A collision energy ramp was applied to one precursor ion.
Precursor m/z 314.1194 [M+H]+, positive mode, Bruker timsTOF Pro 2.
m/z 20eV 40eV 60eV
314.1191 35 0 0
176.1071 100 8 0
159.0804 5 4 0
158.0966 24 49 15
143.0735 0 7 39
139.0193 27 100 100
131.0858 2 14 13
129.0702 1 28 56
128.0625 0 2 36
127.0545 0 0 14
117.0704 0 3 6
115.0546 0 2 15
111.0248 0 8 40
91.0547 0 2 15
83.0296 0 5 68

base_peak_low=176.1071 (C11H14NO+); base_peak_high=139.0193 (C7H4FO2+)
formula	C18H16FNO3
smiles	O=C(c1ccc(F)cc1O)N1CCC2(C1)OCc1ccccc12
